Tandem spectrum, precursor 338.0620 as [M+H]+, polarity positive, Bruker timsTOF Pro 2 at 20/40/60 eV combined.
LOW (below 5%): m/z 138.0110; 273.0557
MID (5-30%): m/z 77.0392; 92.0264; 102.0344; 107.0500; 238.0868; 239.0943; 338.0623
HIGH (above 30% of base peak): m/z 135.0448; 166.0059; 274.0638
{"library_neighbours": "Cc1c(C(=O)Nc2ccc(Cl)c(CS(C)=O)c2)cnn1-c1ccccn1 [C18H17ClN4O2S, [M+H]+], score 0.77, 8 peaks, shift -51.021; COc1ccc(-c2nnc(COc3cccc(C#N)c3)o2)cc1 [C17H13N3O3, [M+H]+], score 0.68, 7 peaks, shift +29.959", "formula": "C16H16ClNO3S", "diagnostic_ions": "135.0448 = methylenedioxybenzyl or methoxybenzoyl; 77.0392 = phenyl", "rdbe": "9", "name": "N-[4-chloro-3-(methanesulfinylmethyl)phenyl]-4-methoxybenzamide", "smiles": "COc1ccc(C(=O)Nc2ccc(Cl)c(CS(C)=O)c2)cc1"}
